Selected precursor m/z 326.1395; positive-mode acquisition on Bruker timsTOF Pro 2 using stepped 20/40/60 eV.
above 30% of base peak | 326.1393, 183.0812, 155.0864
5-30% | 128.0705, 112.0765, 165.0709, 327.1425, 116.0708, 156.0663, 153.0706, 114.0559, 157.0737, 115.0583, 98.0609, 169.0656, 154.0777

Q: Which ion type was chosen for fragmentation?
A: [M+H]+
Q: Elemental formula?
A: C19H19NO4
Q: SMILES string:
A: O=C(O)C1CCN(C(=O)COc2ccccc2-c2ccccc2)C1
Q: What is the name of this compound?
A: 1-(2-{[1,1'-biphenyl]-2-yloxy}acetyl)pyrrolidine-3-carboxylic acid
